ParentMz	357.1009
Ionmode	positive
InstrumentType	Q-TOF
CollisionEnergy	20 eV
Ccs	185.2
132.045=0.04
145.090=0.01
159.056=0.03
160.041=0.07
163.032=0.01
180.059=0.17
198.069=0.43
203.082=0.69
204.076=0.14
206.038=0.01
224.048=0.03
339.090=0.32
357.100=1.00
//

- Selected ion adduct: [M+H]+
- Neutral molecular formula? C19H17ClN2O3
- Key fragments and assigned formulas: 339.090 C19H16ClN2O2+, 224.048 C11H11ClNO2+, 203.082 C11H11N2O2+, 198.069 C10H13ClNO+, 180.059 C10H11ClN+, 132.045 C8H6NO+
- Compound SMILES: O=C(Cc1noc2ccccc12)N1CCOC(c2cccc(Cl)c2)C1
